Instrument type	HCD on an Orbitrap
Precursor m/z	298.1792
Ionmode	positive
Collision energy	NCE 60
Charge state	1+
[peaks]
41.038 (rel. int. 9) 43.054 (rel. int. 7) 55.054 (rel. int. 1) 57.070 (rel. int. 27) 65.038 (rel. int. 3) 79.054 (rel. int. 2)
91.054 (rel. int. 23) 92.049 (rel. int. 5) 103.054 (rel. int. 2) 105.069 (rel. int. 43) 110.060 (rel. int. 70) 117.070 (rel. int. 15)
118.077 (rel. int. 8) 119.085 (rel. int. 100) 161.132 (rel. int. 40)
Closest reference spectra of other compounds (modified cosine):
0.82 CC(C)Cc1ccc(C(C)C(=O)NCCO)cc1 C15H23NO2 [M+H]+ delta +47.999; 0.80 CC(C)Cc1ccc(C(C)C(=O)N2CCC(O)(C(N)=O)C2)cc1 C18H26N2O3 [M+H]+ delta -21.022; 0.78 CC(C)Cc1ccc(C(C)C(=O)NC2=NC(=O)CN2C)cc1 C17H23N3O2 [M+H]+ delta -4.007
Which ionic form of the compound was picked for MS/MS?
[M+H]+
Neutral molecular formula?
C19H23NO2
Class-specific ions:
91.054 = benzyl/tropylium; 57.070 = butyl cation
Rings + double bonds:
9
So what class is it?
Monoterpenoids
Which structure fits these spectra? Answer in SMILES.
CC(C)Cc1ccc(C(C)C(=O)OCc2ccccn2)cc1
Which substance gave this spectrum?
ibuprofen piconol
